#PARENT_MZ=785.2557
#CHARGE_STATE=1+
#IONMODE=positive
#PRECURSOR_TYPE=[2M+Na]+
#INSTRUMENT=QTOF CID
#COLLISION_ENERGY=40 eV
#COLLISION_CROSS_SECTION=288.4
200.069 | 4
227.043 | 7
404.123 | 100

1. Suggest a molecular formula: C20H19N3O5
2. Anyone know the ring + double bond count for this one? 13
3. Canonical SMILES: CC(C)Oc1ccc(-c2nonc2NC(=O)C2COc3ccccc3O2)cc1
